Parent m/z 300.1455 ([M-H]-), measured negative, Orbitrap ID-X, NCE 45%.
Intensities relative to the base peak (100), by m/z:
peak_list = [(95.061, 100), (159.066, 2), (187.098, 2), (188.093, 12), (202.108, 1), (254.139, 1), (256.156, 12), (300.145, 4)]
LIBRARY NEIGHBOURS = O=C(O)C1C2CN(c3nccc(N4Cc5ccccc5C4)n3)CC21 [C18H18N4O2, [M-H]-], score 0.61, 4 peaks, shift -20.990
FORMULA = C15H19N5O2
SMILES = Cc1cc(C)n(-c2ccc(N3CCCC(C(=O)O)C3)nn2)n1
